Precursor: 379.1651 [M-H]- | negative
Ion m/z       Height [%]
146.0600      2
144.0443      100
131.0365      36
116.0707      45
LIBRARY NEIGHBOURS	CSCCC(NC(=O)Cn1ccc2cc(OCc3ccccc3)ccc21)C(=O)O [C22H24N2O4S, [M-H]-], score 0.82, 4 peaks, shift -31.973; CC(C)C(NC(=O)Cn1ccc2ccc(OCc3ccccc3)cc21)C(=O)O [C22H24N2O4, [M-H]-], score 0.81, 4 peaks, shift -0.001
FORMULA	C22H24N2O4
FRAGMENTS	144.0443 C9H6NO-; 131.0365 C8H5NO-; 116.0707 C5H10NO2-
RDBE	12
SMILES	c1ccccc1COc1ccc2c(ccn2CC(=O)NC(C(=O)O)C(C)C)c1
INSTRUMENT	Orbitrap ID-X
COLLISION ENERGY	60% (normalized)
